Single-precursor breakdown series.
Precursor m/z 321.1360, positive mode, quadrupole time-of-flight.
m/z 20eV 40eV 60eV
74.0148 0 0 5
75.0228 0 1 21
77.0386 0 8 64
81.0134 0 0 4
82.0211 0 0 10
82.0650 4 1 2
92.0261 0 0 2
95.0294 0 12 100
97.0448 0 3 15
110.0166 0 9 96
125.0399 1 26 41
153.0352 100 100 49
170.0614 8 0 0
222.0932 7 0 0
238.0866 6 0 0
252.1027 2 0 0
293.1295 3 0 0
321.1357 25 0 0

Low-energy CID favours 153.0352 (C8H6FO2+), whereas high-energy CID favours 95.0294 (C6H4F+).
State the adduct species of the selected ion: [M+H]+. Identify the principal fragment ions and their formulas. 153.0352 C8H6FO2+; 125.0399 C7H6FO+; 97.0448 C6H6F+; 95.0294 C6H4F+; 77.0386 C6H5+; 75.0228 C6H3+. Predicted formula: C15H17FN4O3. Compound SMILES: COc1cccc(C(=O)N2CCC(O)(Cn3ccnn3)C2)c1F. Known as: 1-(2-fluoro-3-methoxybenzoyl)-3-[(1H-1,2,3-triazol-1-yl)methyl]pyrrolidin-3-ol.
